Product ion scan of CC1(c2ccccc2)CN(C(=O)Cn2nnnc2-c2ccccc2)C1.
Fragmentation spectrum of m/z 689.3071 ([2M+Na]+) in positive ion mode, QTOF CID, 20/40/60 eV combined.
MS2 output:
[
ion at 155.084, 5
ion at 197.081, 6
ion at 229.066, 29
ion at 328.143, 17
ion at 356.149, 100
]
